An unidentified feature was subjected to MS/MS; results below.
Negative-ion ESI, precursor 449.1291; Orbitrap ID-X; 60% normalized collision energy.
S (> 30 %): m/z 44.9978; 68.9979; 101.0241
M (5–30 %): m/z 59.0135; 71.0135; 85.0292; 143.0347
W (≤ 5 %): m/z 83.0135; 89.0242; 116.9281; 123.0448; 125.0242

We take [M+HCOO]-, so the intact neutral weighs 449.1291 - 44.9982 = 404.1309 Da.
Within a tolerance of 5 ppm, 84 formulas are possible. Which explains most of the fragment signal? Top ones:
C11H25N4O10P +0.2 ppm, 98%
C23H26Cl2O2 -0.2 ppm, 98%
C14H16N10O5 +0.9 ppm, 98%
C17H24O11 -2.4 ppm, 98%
Tied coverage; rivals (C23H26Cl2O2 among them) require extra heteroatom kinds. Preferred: C17H24O11, -2.4 ppm, RDBE 6.
Main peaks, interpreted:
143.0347 C6H7O4-, loss of C12H18O9
101.0241 C4H5O3-, loss of C14H20O10
85.0292 C4H5O2-, loss of C14H20O11
71.0135 C3H3O2-, loss of C15H22O11
68.9979 C3HO2-, loss of C15H24O11
59.0135 C2H3O2-, loss of C16H22O11; acetate or sugar cross-ring ion
44.9978 CHO2-, loss of C17H24O11
Which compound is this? Theviridoside, C17H24O11, SMILES COC(=O)C1=COC(OC2OC(CO)C(O)C(O)C2O)C2C(CO)=CCC12O.
NP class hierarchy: Terpenoids > Monoterpenoids > Iridoids monoterpenoids
Which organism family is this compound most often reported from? Apocynaceae
